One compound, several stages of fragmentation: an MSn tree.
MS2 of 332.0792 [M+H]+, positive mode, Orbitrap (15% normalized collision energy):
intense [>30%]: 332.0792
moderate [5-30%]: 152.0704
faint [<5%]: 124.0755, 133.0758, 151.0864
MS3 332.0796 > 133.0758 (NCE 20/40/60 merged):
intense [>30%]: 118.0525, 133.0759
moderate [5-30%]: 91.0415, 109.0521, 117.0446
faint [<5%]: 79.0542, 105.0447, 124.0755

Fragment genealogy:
C16H15ClN3O3+ -(C8H6ClNO3)-> C8H9N2+
1. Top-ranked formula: C16H14ClN3O3
2. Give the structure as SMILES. N(N=Cc1cc2c(cc1Cl)OCO2)C(=O)c1ccc(CC)cn1
